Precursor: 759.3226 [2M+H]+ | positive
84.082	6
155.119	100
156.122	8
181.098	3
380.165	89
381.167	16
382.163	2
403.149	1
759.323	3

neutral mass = 379.1566
formula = C18H25N3O4S
groups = lactam; sulfone; urea; benzene ring
smiles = CCS(=O)(=O)c1cccc(CNC(=O)NC2CCN(C3CCC3)C2=O)c1
instrument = Bruker timsTOF Pro 2
collision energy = stepped 20/40/60 eV
ccs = 264.4
